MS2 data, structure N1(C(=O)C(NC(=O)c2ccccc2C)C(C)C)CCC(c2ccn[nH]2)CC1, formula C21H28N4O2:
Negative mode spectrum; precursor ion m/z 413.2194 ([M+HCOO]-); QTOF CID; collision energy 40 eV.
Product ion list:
**dominant** 150.104, 216.104
**intermediate** 233.133, 367.215
**minor** 259.148
Collision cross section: 195.8
